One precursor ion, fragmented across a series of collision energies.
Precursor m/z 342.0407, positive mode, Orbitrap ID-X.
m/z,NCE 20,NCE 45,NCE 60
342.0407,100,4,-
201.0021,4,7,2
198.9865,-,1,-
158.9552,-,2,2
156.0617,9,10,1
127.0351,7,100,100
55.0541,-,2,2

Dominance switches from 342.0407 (C14H15BrF2N3+) to 127.0351 (C7H5F2+) across the collision energy range.
1. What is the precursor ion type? [M+H]+
2. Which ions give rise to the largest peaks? 156.0617 C8H8F2N+, 127.0351 C7H5F2+
3. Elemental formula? C14H14BrF2N3
4. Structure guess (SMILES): Fc1ccc(CN2CC(Cn3cc(Br)cn3)C2)cc1F
